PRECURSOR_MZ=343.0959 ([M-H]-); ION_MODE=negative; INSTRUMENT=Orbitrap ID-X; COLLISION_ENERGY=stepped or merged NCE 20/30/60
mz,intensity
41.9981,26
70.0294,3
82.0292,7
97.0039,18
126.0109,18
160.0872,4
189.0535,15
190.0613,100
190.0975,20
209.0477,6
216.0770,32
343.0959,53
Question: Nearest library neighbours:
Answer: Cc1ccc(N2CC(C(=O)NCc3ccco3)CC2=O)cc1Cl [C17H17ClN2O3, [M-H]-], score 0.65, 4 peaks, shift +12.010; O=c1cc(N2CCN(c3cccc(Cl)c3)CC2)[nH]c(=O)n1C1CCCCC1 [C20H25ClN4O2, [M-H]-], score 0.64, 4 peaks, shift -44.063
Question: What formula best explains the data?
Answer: C17H17ClN4O2
Question: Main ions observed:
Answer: 216.0770 C11H10N3O2-; 190.0613 C9H8N3O2-; 126.0109 C6H5ClN-; 97.0039 C3HN2O2-; 82.0292 C4H4NO-; 41.9981 CNO-
Question: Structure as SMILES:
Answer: O=C(CN1CCN(c2cccc(Cl)c2)C1=O)NCc1cccnc1
